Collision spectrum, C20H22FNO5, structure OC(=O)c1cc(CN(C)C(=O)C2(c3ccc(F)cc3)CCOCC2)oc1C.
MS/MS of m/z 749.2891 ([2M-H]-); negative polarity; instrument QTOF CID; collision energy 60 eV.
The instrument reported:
strong (>30%): 330.151 [C19H21FNO3-] 179.087 [C11H12FO-]
medium (5-30%): 374.141 [C20H21FNO5-] 236.109 [C13H15FNO2-] 150.056 [C8H8NO2-]
weak (<5%): 137.026 93.034 [C6H5O-]
